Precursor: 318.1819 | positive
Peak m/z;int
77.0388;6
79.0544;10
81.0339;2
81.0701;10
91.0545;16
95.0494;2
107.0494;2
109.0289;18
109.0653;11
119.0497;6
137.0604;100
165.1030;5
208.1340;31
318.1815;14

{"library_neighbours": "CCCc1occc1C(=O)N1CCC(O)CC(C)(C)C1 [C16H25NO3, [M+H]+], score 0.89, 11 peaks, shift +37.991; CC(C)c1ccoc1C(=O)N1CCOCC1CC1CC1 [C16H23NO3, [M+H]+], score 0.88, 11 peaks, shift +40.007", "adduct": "[M+H]+", "formula": "C17H23N3O3", "groups": "amide; furan", "smiles": "c1cc(C(C)C)c(C(=O)NC(c2nc(C3CC3)no2)C(C)C)o1", "instrument": "Bruker timsTOF Pro 2", "collision_energy": "20/40/60 eV combined", "ccs": "177.6"}
